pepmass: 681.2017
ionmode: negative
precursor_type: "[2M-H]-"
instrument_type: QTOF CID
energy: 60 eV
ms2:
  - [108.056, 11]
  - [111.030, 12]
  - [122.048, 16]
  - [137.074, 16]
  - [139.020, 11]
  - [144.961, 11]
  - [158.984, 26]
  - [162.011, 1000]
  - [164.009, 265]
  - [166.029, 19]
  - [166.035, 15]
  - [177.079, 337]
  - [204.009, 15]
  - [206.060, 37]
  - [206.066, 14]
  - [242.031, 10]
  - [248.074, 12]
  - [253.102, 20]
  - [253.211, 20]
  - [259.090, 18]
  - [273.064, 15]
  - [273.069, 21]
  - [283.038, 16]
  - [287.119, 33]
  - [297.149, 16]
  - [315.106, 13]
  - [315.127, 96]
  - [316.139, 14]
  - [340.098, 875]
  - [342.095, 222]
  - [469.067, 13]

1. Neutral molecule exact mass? 341.1043
2. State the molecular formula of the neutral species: C17H16ClN5O
3. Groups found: amide; benzene ring; pyridine; aryl chloride
4. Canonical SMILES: Cc1nc2n(n1)CC(NC(=O)c1ccnc3cc(Cl)ccc13)CC2
